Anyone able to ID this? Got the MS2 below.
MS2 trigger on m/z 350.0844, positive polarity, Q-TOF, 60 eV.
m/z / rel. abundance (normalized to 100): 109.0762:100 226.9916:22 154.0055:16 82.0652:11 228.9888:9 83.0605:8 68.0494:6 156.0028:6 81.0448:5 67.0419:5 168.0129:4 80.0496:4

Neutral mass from [M+H]+: 350.0844 - 1.0073 = 349.0771 Da.
Of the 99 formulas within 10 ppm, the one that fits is C15H16ClN5OS (+2.0 ppm, RDBE 10).
Diagnostic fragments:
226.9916 C8H6ClN3OS+, loss of C7H11N2
109.0762 C6H9N2+, loss of C9H8ClN3OS
83.0605 C4H7N2+, loss of C11H10ClN3OS
81.0448 C4H5N2+, loss of C11H12ClN3OS
80.0496 C5H6N+, loss of C10H11ClN4OS
Explained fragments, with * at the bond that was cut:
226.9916 *Oc1ccc(Cl)cc1-c1nnc(S*)[nH]1
109.0762 *CCc1ccnn1C
83.0605 *c1ccnn1C
81.0448 *c1ccnn1C
Record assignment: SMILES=COc1ccc(Cl)cc1-c1nnc(SCCc2ccnn2C)[nH]1; formula=C15H16ClN5OS
